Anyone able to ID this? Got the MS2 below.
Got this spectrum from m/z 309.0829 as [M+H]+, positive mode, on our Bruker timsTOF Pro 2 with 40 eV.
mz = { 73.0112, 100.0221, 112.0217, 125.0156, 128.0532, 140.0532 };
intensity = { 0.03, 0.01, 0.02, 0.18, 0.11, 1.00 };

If [M+H]+ is correct, the neutral compound is 309.0829 - 1.0073 = 308.0756 Da.
The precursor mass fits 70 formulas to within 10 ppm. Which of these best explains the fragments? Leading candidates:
C10H14F2N4O3S +0.5 ppm, 100%
C15H17ClN2OS +2.0 ppm, 100%
C14H17N2O2PS +2.6 ppm, 100%
C13H16N4OS2 -3.0 ppm, 100%
C13H13FN4O2S +4.2 ppm, 100%
Fragment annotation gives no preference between C15H17ClN2OS and C13H16N4OS2; C15H17ClN2OS is the formula (+2.0 ppm, RDBE 8).
Fragment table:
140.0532 C7H10NS+, loss of C8H8ClNO
128.0532 C6H10NS+, loss of C9H8ClNO
125.0156 C7H6Cl+, loss of C8H12N2OS; chlorobenzyl
Bond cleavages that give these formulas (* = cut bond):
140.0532 *CC(C)c1nc(C)cs1
128.0532 *C(C)c1nc(C)cs1
125.0156 *Cc1ccccc1Cl
This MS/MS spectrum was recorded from Cc1csc(C(C)CNC(=O)Cc2ccccc2Cl)n1, which has the formula C15H17ClN2OS.
